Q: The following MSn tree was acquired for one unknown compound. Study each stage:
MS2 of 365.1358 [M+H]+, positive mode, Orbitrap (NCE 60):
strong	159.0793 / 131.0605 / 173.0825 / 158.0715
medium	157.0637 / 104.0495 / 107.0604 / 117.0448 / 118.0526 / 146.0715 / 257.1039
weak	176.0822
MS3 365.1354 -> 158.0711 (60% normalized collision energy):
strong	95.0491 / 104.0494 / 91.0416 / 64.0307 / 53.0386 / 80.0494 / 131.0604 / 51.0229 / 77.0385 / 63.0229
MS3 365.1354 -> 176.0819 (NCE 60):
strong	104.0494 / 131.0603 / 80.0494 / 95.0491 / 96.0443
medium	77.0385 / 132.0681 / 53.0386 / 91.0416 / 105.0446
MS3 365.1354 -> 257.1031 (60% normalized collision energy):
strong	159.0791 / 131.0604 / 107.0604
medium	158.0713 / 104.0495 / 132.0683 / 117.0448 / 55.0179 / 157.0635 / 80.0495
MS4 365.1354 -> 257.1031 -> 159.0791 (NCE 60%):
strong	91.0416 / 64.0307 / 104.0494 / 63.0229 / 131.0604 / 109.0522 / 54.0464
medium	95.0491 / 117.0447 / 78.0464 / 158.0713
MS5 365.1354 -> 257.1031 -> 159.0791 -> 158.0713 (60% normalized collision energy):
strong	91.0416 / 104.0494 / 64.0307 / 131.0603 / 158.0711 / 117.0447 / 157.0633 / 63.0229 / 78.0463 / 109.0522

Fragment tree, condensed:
C18H17N6O3+ -(C9H9N3O3)-> C9H8N3+
C18H17N6O3+ -(C9H7N3O2)-> C9H10N3O+
1. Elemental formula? C18H16N6O3
2. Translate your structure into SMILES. O=C(CCc1nc(-c2ccco2)no1)NCc1ccnc(-n2ccnc2)c1
